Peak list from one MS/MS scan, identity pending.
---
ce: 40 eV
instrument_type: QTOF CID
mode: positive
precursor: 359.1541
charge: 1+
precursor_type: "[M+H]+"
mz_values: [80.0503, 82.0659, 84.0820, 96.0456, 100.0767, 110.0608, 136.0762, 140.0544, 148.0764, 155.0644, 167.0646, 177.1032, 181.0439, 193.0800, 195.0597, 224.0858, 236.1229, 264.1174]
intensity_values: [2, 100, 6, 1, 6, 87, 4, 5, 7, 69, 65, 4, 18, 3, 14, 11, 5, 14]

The [M+H]+ assignment implies a neutral mass of 359.1541 - 1.0073 = 358.1468 Da.
Against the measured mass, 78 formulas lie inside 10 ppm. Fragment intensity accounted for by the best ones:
C18H22N4O2S +1.3 ppm, 95%
C15H23FN4O3S -1.9 ppm, 97%
C17H24ClFN2O3 +2.4 ppm, 96%
C16H24FN2O4P +2.9 ppm, 96%
Fragment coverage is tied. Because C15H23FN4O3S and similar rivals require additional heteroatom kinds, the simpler C18H22N4O2S is chosen (+1.3 ppm; RDBE 10).
Assigned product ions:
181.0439 C8H9N2OS+, loss of C10H14N2O
167.0646 C8H11N2S+, loss of C10H12N2O2
155.0644 C7H11N2S+, loss of C11H12N2O2
110.0608 C6H8NO+, loss of C12H15N3OS
82.0659 C5H8N+, loss of C13H15N3O2S
Substructures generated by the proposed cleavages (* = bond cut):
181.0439 *C(=O)Nc1nc2c(s1)CCCC2
155.0644 *Nc1nc2c(s1)CCCC2
110.0608 *C(=O)CN1CCC(*)C1
82.0659 *CN1CCC(*)C1
Everything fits O=C(CN1CCC(Oc2ccccn2)C1)Nc1nc2c(s1)CCCC2, a C18H22N4O2S molecule.
